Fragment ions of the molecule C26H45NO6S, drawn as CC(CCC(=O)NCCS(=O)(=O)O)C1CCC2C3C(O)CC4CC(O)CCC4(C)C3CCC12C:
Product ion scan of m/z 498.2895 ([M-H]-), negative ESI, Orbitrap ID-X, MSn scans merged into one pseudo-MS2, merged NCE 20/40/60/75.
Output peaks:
79.9571:100[O3S-] 80.9648:4[HO3S-] 106.9805:19[C2H3O3S-] 124.0072:57[C2H6NO3S-] 498.2890:5[C26H44NO6S-]
